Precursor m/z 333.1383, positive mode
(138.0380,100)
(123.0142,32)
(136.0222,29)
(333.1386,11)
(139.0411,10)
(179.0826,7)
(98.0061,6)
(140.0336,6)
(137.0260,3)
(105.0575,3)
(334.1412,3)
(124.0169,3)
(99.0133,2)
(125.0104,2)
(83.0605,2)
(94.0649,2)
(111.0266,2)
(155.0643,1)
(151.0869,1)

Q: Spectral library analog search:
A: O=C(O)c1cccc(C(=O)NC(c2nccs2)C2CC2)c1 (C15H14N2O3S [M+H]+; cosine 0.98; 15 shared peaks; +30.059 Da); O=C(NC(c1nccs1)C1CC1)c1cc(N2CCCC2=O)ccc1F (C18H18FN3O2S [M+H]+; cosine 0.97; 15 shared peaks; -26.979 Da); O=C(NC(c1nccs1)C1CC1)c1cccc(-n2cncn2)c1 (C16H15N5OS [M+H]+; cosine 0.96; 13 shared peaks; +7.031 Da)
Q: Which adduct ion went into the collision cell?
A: [M+H]+
Q: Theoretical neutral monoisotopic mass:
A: 332.1307
Q: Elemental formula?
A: C16H20N4O2S
Q: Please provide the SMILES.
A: n1ccsc1C(NC(=O)CCCc1nc(C2CC2)no1)C1CC1
Q: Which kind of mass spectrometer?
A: Bruker timsTOF Pro 2
Q: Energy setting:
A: stepped 20/40/60 eV
Q: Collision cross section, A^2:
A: 172.3
